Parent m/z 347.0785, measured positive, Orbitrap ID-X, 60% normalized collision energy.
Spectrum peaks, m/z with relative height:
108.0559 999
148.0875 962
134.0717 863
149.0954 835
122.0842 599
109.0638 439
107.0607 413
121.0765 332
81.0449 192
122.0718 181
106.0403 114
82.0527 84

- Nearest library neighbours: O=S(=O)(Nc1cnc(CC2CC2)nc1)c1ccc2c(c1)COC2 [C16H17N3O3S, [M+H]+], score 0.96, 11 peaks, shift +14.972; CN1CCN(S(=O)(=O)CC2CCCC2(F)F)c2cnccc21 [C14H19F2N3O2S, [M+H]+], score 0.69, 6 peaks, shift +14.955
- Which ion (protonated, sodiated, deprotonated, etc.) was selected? [M+H]+
- Possible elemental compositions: C13H13F3N4O2S (+0.3 ppm), C12H24Cl2N2OS2 (+1.5 ppm), C8H14ClF3N8S (+2.7 ppm), C10H21Cl2N4O3P (-4.6 ppm); 54 CHNOPSFCl formulas within 5 ppm
- Give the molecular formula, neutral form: C13H13F3N4O2S
- Which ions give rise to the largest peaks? 148.0875 C8H10N3+, 134.0717 C7H8N3+, 108.0559 C5H6N3+
- Structure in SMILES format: O=S(=O)(Nc1cnc(CC2CC2)nc1)c1c[nH]c(C(F)(F)F)c1
